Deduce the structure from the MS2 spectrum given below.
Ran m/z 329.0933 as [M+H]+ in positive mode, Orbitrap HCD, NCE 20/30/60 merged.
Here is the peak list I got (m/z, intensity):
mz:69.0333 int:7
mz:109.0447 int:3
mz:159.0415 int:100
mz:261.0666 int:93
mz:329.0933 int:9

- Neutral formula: C15H15F3N2OS
- Please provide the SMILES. O=C(C1CC1)N1CCN=C1SCc1ccc(C(F)(F)F)cc1
- What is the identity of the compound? GNF-Pf-2365
